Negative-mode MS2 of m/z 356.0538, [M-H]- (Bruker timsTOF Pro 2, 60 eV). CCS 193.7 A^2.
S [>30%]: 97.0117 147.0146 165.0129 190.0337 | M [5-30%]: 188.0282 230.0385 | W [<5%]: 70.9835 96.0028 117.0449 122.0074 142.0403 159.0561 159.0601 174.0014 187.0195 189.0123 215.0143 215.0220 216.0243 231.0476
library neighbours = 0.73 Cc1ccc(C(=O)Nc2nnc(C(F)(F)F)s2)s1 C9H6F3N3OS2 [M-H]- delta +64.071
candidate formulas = C17H15N3O2S2 (+1.4 ppm), C14H19ClF3NS2 (+3.1 ppm), C9H14ClF2N7O2S (+6.9 ppm); 124 CHNOPSFCl formulas within 10 ppm
formula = C17H15N3O2S2
rdbe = 12
smiles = N(C(C)=O)c1ccc(-c2csc(NC(=O)c3ccc(C)s3)n2)cc1
